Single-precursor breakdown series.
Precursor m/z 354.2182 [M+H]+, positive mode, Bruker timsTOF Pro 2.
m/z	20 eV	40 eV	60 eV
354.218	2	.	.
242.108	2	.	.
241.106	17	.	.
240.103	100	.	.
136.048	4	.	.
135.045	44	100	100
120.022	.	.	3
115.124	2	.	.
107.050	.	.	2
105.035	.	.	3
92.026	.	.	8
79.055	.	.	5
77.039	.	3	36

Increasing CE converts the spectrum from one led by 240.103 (C15H14NO2+) to one led by 135.045 (C8H7O2+).
Question: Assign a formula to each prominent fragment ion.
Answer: 240.103 C15H14NO2+; 135.045 C8H7O2+; 77.039 C6H5+
Question: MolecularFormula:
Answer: C21H27N3O2
Question: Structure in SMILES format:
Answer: CCN1CCN(Cc2ccc(NC(=O)c3ccccc3OC)cc2)CC1
